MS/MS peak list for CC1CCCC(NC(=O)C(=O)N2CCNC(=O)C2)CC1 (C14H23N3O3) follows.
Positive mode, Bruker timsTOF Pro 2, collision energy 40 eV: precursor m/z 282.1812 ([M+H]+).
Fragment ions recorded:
mz=69.070, h=93, assignment=C5H9+; mz=99.056, h=842, assignment=C4H7N2O+; mz=111.115, h=106, assignment=C8H15+; mz=115.051, h=999, assignment=C4H7N2O2+; mz=145.109, h=31
